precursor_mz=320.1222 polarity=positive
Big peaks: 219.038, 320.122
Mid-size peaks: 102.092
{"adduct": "[M+H]+", "formula": "C13H16F3N3O3", "smiles": "COc1cc(C(F)(F)F)ncc1NC(=O)N1CCOCC1C", "instrument": "Bruker timsTOF Pro 2", "collision_energy": "20 eV", "ccs": "172.6"}
